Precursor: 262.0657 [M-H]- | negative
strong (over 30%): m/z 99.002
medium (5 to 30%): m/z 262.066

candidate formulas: C12H13N3O2S (+0.5 ppm), C10H15FNO4P (+2.7 ppm), C9H14FN3O3S (-3.9 ppm), C6H15F2N3O4S (-8.2 ppm); 30 CHNOPSFCl formulas within 10 ppm
formula: C12H13N3O2S
fragments: 99.002 C3H3N2S-
smiles: COc1cccc(CNC(=O)Nc2nccs2)c1
instrument: Bruker timsTOF Pro 2
collision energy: 20 eV
ccs: 158.6
